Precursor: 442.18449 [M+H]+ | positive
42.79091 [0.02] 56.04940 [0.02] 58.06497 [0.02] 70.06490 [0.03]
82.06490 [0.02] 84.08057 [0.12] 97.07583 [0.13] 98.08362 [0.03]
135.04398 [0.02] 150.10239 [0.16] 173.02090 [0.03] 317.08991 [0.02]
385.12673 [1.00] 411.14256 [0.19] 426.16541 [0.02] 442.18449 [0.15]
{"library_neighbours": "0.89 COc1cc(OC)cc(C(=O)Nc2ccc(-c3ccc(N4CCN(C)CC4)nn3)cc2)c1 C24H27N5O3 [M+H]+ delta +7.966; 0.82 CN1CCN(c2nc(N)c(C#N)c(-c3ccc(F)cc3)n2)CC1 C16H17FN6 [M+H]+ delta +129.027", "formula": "C23H22F3N5O", "groups": "amide; tertiary amine; benzene ring; piperazine; trifluoromethyl", "smiles": "CN1CCN(c2ccc(-c3cccc(NC(=O)c4ccc(C(F)(F)F)cc4)c3)nn2)CC1", "instrument": "Orbitrap ID-X", "collision_energy": "NCE 45"}
